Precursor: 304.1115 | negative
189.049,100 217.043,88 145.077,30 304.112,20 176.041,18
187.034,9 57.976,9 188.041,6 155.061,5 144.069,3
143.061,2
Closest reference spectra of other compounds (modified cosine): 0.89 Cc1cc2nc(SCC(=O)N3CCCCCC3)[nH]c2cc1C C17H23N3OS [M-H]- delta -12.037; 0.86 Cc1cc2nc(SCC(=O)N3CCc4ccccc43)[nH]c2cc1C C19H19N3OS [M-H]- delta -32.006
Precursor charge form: [M-H]-
What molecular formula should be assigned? C15H19N3O2S
Can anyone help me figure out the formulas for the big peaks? 217.043 C11H9N2OS-, 189.049 C10H9N2S-, 187.034 C10H7N2S-, 176.041 C9H8N2S-, 145.077 C9H9N2-
Known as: 2-(4,5-Dimethyl-1H-benzoimidazol-2-ylsulfanyl)-1-morpholin-4-yl-ethanone
Tentative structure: Cc1ccc2[nH]c(SCC(=O)N3CCOCC3)nc2c1C
MS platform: Orbitrap ID-X, MSn scans merged into one pseudo-MS2
CE: merged NCE 20/30/40/60
